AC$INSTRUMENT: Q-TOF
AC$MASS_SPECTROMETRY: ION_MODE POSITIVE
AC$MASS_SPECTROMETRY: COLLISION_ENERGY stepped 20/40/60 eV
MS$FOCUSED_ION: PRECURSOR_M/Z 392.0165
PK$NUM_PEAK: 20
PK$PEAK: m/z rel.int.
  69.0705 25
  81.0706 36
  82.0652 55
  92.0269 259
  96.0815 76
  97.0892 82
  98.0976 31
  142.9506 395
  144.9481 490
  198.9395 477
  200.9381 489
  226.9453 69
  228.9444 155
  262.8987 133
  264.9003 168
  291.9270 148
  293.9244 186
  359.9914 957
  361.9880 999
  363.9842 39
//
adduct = [M+H]+
formula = C14H18BrNO5S
smiles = COC1CN(S(=O)(=O)c2ccc(C(=O)O)c(Br)c2)CCC1C
name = 2-bromo-4-[(3-methoxy-4-methylpiperidin-1-yl)sulfonyl]benzoic acid
